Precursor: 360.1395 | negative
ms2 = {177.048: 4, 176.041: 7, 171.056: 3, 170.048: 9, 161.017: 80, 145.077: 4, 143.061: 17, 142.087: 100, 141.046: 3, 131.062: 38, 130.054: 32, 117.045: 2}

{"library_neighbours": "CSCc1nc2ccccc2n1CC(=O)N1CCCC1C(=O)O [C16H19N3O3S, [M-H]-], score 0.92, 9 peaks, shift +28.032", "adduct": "[M-H]-", "neutral_mass": "361.1460", "formula": "C18H23N3O3S", "fragments": "161.017 C8H5N2S-; 143.061 C9H7N2-; 142.087 C7H12NO2-; 131.062 C8H7N2-; 130.054 C8H6N2-", "smiles": "CSCc1nc2ccccc2n1CC(=O)NC1(C(=O)O)CCCCC1", "instrument": "Bruker timsTOF Pro 2", "collision_energy": "60 eV", "ccs": "191.8"}
